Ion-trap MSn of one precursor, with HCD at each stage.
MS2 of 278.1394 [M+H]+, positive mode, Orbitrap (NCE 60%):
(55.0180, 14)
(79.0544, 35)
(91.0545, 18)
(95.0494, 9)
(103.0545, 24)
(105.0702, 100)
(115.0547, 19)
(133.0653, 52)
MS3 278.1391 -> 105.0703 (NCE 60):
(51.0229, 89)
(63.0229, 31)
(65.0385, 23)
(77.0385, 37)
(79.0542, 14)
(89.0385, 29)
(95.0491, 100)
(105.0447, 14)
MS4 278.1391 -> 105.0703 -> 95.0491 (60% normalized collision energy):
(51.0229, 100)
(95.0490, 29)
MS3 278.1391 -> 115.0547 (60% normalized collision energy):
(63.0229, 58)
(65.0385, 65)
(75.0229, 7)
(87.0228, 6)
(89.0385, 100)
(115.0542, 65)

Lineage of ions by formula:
C15H20NO4+ -(C7H11NO4)-> C8H9+
C15H20NO4+ -(C6H13NO4)-> C9H7+
1. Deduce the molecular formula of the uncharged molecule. C15H19NO4
2. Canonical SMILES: CCc1ccccc1C(=O)N1CCC(OC)(C(=O)O)C1
